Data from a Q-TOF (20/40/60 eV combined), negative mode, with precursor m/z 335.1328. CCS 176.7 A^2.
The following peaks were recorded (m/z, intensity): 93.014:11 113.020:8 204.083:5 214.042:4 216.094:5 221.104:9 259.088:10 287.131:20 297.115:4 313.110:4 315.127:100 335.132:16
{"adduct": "[M-H]-", "neutral_mass": "336.1398", "precursor_ion": "C16H17F2N4O2-", "fragments": "315.127 C16H16FN4O2-; 287.131 C15H16FN4O-; 221.104 C10H13N4O2-; 113.020 C6H3F2-; 93.014 C6H2F-", "neutral_losses": "FH (hydrogen fluoride) to 315.127", "formula": "C16H18F2N4O2", "rdbe": "9", "groups": "amide, methoxy, benzene ring, piperidine, aryl fluoride", "smiles": "COCc1n[nH]c(C2CCCCN2C(=O)c2cc(F)ccc2F)n1", "name": "1-(2,5-difluorobenzoyl)-2-[3-(methoxymethyl)-1H-1,2,4-triazol-5-yl]piperidine"}
